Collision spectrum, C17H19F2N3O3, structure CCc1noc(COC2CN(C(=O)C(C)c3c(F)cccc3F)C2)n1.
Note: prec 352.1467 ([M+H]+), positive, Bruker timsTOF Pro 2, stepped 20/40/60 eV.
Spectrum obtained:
s >30%: [101.039,121.045,141.052 [C8H7F2+],352.148 [C17H20F2N3O3+]]
m 5-30%: [81.046,109.077,111.056,113.072 [C5H9N2O+],156.114 [C7H14N3O+]]
w <5%: [75.024,167.082,184.109]
